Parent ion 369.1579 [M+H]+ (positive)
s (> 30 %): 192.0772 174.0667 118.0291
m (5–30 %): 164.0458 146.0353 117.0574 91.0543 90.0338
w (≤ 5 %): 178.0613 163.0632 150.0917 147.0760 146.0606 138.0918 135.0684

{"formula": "C19H20N4O4", "smiles": "CCn1nnc2cc(C(=O)OCC(=O)Nc3cc(C)ccc3OC)ccc21", "instrument": "Bruker timsTOF Pro 2", "collision_energy": "40 eV", "ccs": "201.7"}
